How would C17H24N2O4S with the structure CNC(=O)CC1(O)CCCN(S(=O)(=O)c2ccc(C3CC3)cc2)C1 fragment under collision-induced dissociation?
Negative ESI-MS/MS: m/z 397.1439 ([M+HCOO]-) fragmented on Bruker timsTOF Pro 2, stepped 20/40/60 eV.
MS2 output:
strong (>30%): 181.0323 278.0860 351.1385
medium (5-30%): 117.0704 214.1237
weak (<5%): 248.0743 397.1445
